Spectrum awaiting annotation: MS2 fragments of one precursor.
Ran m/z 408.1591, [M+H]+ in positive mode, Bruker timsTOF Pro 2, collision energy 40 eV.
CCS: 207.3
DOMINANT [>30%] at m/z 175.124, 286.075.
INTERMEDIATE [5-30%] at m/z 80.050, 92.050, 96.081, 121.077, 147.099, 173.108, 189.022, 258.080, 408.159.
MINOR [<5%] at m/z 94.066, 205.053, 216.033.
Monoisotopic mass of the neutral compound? 407.1513
For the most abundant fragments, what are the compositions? 286.075 C15H13ClN3O+, 258.080 C14H13ClN3+, 189.022 C10H6ClN2+, 121.077 C7H9N2+, 92.050 C6H6N+
Which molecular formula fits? C22H22ClN5O
Translate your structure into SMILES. O=C(NC1CCN(Cc2ccncc2)CC1)c1ccnc(-c2ccc(Cl)cc2)n1
Proposed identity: 2-(4-chlorophenyl)-N-{1-[(pyridin-4-yl)methyl]piperidin-4-yl}pyrimidine-4-carboxamide
